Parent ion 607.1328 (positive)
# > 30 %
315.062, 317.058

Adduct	[2M+Na]+
Formula	C13H13ClN4O2
Fragments	315.062 C13H13ClN4NaO2+
Instrument	Bruker timsTOF Pro 2
Collision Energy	20 eV
Ccs	221.8
